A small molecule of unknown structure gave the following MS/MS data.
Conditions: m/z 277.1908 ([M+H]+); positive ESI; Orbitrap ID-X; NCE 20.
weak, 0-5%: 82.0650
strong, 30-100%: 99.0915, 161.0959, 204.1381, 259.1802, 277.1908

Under [M+H]+, neutral M equals 277.1908 - 1.0073 = 276.1835 Da.
Formula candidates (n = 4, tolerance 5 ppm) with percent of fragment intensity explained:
C16H24N2O2 -0.9 ppm, 100%
C11H25ClN6 +2.2 ppm, 43%
C9H24N8S -3.4 ppm, 25%
C9H21FN8O +4.7 ppm, 68%
With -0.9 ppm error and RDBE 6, C16H24N2O2 fits the fragments better than the alternatives.
Product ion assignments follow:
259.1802 C16H23N2O+, loss of water (H2O)
204.1381 C13H18NO+, loss of C3H7NO
161.0959 C11H13O+, loss of C5H12N2O
99.0915 C5H11N2+, loss of C11H14O2
Which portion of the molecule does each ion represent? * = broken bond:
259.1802 *C1CNCCN(C(=O)c2ccc(C(C)(C)C)cc2)C1
161.0959 *C(=O)c1ccc(C(C)(C)C)cc1
99.0915 *C1CNCCN(*)C1
What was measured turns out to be CC(C)(C)c1ccc(C(=O)N2CCNCC(O)C2)cc1, i.e. C16H24N2O2.
